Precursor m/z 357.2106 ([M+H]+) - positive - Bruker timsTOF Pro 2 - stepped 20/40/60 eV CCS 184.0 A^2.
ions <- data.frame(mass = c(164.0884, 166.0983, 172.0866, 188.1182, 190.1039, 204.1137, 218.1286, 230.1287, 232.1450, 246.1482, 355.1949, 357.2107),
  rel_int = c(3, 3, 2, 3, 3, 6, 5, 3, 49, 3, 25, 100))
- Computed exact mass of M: 356.2024
- Precursor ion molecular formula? C17H27F2N4O2+
- Which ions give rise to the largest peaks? 232.1450 C13H18N3O+, 230.1287 C13H16N3O+, 218.1286 C12H16N3O+, 190.1039 C9H14F2NO+
- Neutral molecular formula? C17H26F2N4O2
- How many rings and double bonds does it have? 6
- Annotated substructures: tertiary amine, aniline nitrogen, piperidine, morpholine, pyrimidine
- Compound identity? 4-(2-{1-[2-(2,2-difluoroethoxy)ethyl]piperidin-4-yl}pyrimidin-4-yl)morpholine
- SMILES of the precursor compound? FC(F)COCCN1CCC(c2nccc(N3CCOCC3)n2)CC1
